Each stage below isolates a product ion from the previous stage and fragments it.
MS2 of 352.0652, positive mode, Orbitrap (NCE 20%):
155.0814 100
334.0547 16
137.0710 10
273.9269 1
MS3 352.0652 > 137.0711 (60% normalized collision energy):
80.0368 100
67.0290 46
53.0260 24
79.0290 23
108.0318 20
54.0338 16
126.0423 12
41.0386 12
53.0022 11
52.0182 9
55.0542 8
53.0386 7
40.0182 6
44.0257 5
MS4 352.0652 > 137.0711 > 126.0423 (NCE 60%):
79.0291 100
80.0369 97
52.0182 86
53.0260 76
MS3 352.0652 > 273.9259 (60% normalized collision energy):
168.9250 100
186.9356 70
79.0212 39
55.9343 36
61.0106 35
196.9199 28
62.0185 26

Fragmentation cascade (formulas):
C15H19BrN3O2+ -(C8H10BrNO)-> C7H9N2O+
What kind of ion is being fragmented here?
[M+H]+
Formula:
C15H18BrN3O2
Proposed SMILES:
C(O)(CNC(=O)c1cc(CCC)[nH]n1)c1cccc(Br)c1
